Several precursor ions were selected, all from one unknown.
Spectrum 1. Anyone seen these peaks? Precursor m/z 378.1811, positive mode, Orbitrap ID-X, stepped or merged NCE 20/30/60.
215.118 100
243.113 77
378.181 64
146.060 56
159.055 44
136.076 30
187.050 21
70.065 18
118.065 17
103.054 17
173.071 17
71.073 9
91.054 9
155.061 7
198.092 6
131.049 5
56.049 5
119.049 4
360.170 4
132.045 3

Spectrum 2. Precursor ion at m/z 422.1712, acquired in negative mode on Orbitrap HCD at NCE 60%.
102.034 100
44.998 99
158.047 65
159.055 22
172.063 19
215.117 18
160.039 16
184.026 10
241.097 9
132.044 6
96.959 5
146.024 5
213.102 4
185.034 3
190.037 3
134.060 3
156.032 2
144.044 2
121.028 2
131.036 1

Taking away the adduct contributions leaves 377.1738 from 378.1811 as [M+H]+; 377.1730 from 422.1712 as [M+HCOO]-.
- What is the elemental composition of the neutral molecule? C22H23N3O3
- Write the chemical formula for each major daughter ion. from the [M+HCOO]- precursor, 241.097 C14H13N2O2-; 215.117 C13H15N2O-; 160.039 C9H6NO2-; 159.055 C9H7N2O-; 132.044 C8H6NO-
- Which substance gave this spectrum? EiM08-38448
- Assigned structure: CC(C)Cn1nc(CC(=O)NCC(=O)c2ccccc2)c2ccccc2c1=O
